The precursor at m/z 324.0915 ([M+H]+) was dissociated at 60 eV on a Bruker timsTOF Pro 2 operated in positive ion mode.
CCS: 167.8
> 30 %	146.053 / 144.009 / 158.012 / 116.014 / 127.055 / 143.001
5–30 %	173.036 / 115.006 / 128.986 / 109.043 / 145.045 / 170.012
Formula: C15H15ClFN3O2
Smiles: COc1ncc(Cl)c(N2CC(O)CC2c2cccc(F)c2)n1
Name: 1-(5-chloro-2-methoxypyrimidin-4-yl)-5-(3-fluorophenyl)pyrrolidin-3-ol
